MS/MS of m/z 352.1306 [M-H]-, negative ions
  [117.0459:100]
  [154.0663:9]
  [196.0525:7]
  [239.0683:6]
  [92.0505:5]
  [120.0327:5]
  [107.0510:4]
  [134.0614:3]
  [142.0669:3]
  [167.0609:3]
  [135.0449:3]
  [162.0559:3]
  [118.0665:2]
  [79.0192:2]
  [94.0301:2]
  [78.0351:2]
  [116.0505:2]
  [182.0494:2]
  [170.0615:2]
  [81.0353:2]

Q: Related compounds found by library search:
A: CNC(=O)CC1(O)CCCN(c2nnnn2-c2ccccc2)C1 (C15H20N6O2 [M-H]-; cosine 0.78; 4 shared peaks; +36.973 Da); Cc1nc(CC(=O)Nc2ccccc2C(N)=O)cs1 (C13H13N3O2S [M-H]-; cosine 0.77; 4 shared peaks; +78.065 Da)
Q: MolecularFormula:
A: C19H19N3O4
Q: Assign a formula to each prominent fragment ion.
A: 120.0327 C6H4N2O-; 92.0505 C6H6N-
Q: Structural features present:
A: amide; benzene ring; furan; pyrimidine
Q: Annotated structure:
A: Cc1oc2[nH]c(=O)n(-c3ccccc3)c(=O)c2c1C(=O)NCC1CCC1
Q: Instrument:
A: Bruker timsTOF Pro 2
Q: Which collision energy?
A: 60 eV
Q: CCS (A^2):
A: 187.4
